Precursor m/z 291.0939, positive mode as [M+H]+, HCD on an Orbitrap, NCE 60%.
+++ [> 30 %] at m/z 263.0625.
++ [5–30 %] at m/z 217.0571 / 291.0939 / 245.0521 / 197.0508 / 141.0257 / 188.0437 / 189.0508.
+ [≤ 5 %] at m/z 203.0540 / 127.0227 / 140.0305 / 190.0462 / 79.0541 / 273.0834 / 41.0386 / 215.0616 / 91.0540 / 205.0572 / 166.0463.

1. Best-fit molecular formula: C15H12F2N2O2
2. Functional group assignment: carboxylic acid; benzene ring; pyrazole; aryl fluoride
3. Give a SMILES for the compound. O=C(O)c1nn(-c2ccc(F)cc2F)c2c1C1CCC2C1
4. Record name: (4R,7S)-Des-(3-amide-N-(tert-butyl)) Tedalinab-3-carboxylic Acid
